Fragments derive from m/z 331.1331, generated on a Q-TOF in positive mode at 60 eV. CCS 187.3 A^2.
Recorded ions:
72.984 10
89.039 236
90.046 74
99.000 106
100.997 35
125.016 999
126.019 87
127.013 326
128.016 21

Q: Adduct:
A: [M+H]+
Q: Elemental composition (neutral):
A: C17H19ClN4O
Q: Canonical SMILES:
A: O=C(Nc1ncn(Cc2ccc(Cl)cc2)n1)C1CC12CCCC2
